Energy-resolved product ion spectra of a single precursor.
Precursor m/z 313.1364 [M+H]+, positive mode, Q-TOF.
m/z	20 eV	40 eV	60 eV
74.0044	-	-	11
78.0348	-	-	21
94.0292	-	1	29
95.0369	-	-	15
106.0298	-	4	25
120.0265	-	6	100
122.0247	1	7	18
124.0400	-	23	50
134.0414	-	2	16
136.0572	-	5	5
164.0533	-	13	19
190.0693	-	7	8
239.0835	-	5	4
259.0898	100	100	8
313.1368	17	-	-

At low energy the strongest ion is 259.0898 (C11H13F2N2O3+), but at high energy 120.0265 (C4H4F2NO+) outgrows it.
1. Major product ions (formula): 259.0898 C11H13F2N2O3+; 164.0533 C6H8F2NO2+; 134.0414 C5H6F2NO+; 120.0265 C4H4F2NO+; 95.0369 C5H5NO+; 94.0292 C5H4NO+
2. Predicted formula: C15H18F2N2O3
3. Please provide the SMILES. O=C(c1ccc(OCC2CC2)nc1)N1CCOCC(F)(F)C1
4. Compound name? 4-[6-(cyclopropylmethoxy)pyridine-3-carbonyl]-6,6-difluoro-1,4-oxazepane
